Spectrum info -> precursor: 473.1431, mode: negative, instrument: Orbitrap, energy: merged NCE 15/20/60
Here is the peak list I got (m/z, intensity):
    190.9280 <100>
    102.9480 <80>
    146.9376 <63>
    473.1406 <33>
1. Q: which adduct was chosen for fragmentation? [M+Cl]-
2. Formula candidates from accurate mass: C20H27FN4O4S (0.0 ppm), C14H26F4N4O7 (-0.1 ppm), C19H29ClF2N2O5 (+0.9 ppm), C14H28FN8O3PS (+2.3 ppm), C17H34ClF2O6P (-2.9 ppm); 103 CHNOPSFCl formulas within 5 ppm
3. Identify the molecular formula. C20H27FN4O4S
